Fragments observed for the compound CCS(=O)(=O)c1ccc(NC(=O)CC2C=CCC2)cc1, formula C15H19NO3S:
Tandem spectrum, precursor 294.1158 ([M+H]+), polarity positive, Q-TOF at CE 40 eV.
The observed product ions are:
strong (>30%): 108.0451 [C6H6NO+] 141.0009 [C6H5O2S+] 212.0383 [C9H10NO3S+]
medium (5-30%): 67.0547 [C5H7+] 83.0860 [C6H11+] 93.0576 [C6H7N+] 159.1053 [C11H13N+] 165.9963 [C7H4NO2S+] 169.0330 [C8H9O2S+] 182.0278 [C8H8NO2S+] 197.0383 252.1060 [C13H18NO2S+]
